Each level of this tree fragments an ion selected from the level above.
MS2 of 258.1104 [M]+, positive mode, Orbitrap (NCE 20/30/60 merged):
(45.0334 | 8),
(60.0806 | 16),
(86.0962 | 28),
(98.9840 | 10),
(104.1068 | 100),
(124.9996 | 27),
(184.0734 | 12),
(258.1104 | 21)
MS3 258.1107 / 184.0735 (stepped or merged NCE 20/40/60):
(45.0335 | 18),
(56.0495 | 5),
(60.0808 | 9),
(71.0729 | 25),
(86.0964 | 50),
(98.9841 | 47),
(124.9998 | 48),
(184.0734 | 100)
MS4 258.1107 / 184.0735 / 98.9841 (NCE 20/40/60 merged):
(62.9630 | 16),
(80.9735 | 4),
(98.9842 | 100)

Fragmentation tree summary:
C8H21NO6P+, minus C3H6O2 gives C5H15NO4P+, minus C5H11N gives H4O4P+
Give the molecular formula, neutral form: C8H21NO6P+. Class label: Glycerophospholipids / Glycerophosphocholines. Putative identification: Choline Alfoscerate. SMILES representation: C[N+](C)(C)CCOP(=O)(O)OCC(O)CO.
